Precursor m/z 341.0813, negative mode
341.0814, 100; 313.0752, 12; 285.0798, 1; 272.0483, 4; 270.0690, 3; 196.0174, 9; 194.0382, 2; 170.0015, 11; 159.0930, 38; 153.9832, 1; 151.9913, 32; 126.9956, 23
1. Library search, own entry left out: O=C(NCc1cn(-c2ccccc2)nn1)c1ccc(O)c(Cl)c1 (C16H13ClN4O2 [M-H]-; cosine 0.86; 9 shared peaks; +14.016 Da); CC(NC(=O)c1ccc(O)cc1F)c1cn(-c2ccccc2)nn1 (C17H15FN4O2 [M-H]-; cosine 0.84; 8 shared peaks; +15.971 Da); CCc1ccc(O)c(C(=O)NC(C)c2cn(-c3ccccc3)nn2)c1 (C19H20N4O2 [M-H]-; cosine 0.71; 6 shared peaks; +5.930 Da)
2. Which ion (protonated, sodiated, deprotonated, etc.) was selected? [M-H]-
3. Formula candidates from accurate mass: C17H15ClN4O2 (+0.7 ppm), C16H15N4O3P (+1.2 ppm), C17H23ClOS2 (+2.0 ppm), C11H15F4N4O2P (+5.0 ppm), C8H16F2N8OS2 (+8.5 ppm); 105 CHNOPSFCl formulas within 10 ppm
4. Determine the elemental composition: C17H15ClN4O2
5. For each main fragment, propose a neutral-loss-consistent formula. 196.0174 C9H7ClNO2-; 170.0015 C7H5ClNO2-; 151.9913 C7H3ClNO-; 126.9956 C6H4ClO-
6. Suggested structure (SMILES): CC(NC(=O)c1ccc(O)c(Cl)c1)c1cn(-c2ccccc2)nn1
7. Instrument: Bruker timsTOF Pro 2
8. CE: 20 eV
9. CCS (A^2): 188.8
